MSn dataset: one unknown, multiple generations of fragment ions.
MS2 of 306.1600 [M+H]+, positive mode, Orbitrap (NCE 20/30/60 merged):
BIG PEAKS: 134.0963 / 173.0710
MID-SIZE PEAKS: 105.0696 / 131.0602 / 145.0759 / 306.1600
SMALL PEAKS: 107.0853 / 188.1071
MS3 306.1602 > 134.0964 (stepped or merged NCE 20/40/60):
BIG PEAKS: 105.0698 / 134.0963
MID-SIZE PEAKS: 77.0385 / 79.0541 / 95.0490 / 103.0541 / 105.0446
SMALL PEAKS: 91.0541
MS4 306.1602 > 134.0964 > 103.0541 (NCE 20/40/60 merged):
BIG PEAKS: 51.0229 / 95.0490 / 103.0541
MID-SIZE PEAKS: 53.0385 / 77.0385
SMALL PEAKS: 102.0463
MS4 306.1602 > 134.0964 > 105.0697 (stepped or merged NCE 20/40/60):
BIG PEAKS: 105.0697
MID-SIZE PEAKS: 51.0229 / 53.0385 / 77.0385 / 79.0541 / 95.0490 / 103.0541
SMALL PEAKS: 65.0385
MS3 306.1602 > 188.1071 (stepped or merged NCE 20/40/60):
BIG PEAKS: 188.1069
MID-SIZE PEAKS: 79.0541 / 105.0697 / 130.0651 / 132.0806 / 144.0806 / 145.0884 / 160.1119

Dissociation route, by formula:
C19H20N3O+ -(C10H8N2O)-> C9H12N+ -(CH5N)-> C8H7+
C19H20N3O+ -(C10H8N2O)-> C9H12N+ -(CH3N)-> C8H9+
C19H20N3O+ -(C7H6N2)-> C12H14NO+
Question: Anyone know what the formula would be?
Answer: C19H19N3O
Question: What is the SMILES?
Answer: Cc1cccc(N2CC(c3nc4ccccc4[nH]3)CC2=O)c1C
